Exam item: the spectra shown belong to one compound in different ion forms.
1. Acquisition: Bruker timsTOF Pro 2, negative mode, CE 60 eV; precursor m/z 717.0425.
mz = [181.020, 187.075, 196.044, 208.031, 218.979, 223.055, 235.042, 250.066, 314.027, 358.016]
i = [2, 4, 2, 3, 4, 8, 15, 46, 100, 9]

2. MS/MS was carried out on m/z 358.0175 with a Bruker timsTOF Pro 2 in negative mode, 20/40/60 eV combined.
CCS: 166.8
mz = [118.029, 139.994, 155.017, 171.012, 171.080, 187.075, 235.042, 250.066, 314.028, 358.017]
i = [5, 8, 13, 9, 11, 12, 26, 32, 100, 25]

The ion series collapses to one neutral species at 359.0249 from 717.0425 as [2M-H]-; 359.0248 from 358.0175 as [M-H]-.
FORMULA: C12H13N3O6S2
FRAGMENTS: from the [M-H]- precursor, 314.028 C11H12N3O4S2-; 155.017 C7H7O2S-; 139.994 C4H2N3OS-
SMILES: Cn1ncc(NS(=O)(=O)c2ccc(S(C)(=O)=O)cc2)c1C(=O)O
